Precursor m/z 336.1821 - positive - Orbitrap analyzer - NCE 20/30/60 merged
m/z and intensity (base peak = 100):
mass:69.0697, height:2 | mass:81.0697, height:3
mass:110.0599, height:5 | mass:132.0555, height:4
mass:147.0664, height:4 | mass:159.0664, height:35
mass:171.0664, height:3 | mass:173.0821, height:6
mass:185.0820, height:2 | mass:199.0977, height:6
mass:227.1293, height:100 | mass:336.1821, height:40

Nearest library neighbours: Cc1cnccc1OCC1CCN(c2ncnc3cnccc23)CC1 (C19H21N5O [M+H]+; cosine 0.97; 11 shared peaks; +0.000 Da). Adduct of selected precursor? [M+H]+. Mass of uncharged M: 335.1746. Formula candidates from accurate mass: C19H21N5O (+0.6 ppm), C15H26FNO6 (+1.2 ppm), C19H29NS2 (+2.0 ppm), C16H22FN5O2 (-2.8 ppm), C17H26N3O2P (-4.3 ppm); 14 CHNOPSFCl formulas within 5 ppm. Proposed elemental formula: C19H21N5O. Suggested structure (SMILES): Cc1cc(OCC2CCN(c3ncnc4ncccc34)CC2)ccn1.
